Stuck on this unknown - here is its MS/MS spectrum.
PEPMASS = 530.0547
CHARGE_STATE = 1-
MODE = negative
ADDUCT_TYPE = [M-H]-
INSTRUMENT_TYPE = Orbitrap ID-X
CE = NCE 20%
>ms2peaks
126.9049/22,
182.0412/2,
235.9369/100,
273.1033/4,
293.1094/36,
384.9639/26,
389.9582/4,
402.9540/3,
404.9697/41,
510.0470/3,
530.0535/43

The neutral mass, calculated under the [M-H]- assumption, is 530.0547 + 1.0073 = 531.0620 Da.
The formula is C21H21F3IN3O2 (-2.0 ppm, RDBE 11).
MS2 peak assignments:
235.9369 C6H4FIN-, loss of C15H16F2N2O2
126.9049 I-, loss of C21H20F3N3O2; iodide
Taken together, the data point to Cobimetinib (C21H21F3IN3O2; O=C(c1ccc(F)c(F)c1Nc1ccc(I)cc1F)N1CC(O)(C2CCCCN2)C1).
Chemical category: Benzenoids > Benzene and substituted derivatives > Benzoic acids and derivatives
